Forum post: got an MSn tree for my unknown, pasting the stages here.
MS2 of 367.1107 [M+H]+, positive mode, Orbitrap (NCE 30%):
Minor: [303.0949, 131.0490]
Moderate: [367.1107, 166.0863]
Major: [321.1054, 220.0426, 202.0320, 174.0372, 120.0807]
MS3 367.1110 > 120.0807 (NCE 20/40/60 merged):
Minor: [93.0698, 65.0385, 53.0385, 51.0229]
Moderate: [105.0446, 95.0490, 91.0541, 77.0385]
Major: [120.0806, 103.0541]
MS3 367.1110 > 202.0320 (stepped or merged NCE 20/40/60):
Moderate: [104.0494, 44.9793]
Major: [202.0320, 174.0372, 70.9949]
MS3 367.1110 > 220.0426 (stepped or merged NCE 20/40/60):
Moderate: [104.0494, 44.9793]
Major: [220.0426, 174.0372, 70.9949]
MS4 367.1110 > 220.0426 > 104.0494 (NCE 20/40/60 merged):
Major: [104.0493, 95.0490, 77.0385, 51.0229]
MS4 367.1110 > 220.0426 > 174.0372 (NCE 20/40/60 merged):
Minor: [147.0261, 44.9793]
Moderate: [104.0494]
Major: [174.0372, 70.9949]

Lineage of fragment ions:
C20H19N2O3S+ -(C12H9NO3S)-> C8H10N+
C20H19N2O3S+ -(C9H11NO2)-> C11H8NOS+
Formula:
C20H18N2O3S
Which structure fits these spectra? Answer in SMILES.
c1cccc(CC(NC(=O)Cc2csc(-c3ccccc3)n2)C(=O)O)c1
